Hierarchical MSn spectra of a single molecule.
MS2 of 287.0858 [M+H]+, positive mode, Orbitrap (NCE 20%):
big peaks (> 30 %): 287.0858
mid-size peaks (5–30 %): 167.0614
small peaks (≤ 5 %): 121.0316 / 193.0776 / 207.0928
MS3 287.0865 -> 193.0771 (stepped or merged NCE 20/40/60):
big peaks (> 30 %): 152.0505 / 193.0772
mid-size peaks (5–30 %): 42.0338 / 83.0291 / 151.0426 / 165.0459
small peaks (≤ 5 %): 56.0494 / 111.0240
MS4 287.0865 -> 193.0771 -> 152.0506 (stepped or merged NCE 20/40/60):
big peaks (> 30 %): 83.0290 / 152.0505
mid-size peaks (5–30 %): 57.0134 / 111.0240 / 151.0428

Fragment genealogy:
C12H16FN2O3S+ -(C2H6O2S)-> C10H10FN2O+ -(C2H3N)-> C8H7FNO+
{"formula": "C12H15FN2O3S", "smiles": "CC(CS(C)(=O)=O)N(C)c1nc2c(F)cccc2o1"}
